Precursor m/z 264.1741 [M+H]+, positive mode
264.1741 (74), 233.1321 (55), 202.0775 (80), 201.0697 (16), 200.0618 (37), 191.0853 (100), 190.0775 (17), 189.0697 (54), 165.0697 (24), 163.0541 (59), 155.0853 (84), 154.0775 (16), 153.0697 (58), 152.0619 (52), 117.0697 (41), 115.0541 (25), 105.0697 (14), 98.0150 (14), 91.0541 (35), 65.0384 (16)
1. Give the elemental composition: C19H21N
2. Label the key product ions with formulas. 202.0775 C16H10+, 191.0853 C15H11+, 155.0853 C12H11+
3. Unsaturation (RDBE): 10
4. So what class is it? Benzenoids > Dibenzocycloheptenes
5. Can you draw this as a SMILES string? CNCCCC1c2ccccc2C=Cc2ccccc21
6. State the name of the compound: protriptyline
7. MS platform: Orbitrap ID-X, MSn scans merged into one pseudo-MS2
8. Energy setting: NCE 20/30/40/60 merged
